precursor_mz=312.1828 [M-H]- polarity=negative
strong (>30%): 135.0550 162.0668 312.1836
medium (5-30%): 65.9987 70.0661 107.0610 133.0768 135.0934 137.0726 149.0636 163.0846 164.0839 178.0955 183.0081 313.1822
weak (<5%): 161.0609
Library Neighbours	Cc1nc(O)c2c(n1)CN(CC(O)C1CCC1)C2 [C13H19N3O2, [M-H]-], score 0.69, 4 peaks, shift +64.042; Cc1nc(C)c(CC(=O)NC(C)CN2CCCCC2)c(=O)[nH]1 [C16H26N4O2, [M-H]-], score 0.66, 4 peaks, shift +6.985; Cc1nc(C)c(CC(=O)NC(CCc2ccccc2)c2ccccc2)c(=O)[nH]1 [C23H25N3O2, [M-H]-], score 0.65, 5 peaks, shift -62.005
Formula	C17H23N5O
Precursor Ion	C17H22N5O-
Fragments	164.0839 C8H10N3O-; 162.0668 C8H8N3O-; 137.0726 C7H9N2O-; 135.0934 C8H11N2-; 135.0550 C7H7N2O-; 133.0768 C8H9N2-; 107.0610 C6H7N2-; 70.0661 C4H8N-
Smiles	Cc1cc(O)nc(C(C)N2CCCN(c3ccccn3)CC2)n1
Instrument	Bruker timsTOF Pro 2
Collision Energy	40 eV
Ccs	181.1
